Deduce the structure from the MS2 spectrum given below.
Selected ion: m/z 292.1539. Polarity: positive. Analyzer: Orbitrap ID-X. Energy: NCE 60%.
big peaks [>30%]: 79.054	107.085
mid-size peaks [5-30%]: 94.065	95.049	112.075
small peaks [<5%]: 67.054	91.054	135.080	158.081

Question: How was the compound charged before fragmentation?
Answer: [M+H]+
Question: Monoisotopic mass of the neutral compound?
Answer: 291.1471
Question: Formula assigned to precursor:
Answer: C16H22NO4+
Question: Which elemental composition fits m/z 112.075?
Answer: C6H10NO+
Question: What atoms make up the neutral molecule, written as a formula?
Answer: C16H21NO4
Question: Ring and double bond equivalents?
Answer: 7
Question: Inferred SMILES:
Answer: O=C(O)C1CC2OCCC2N1C(=O)C1CC2C=CC1CC2
